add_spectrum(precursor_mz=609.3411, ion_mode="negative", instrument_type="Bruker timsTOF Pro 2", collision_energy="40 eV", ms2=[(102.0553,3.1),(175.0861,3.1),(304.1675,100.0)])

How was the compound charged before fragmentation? [2M-H]-. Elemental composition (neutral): C16H23N3O3. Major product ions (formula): 304.1675 C16H22N3O3-; 175.0861 C10H11N2O-; 102.0553 C4H8NO2-. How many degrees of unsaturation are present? 7. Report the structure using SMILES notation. C(CC(=O)NC1CC(N(CC)CC(=O)O)C1)c1ccncc1. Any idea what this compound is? 2-[ethyl({3-[3-(pyridin-4-yl)propanamido]cyclobutyl})amino]acetic acid.
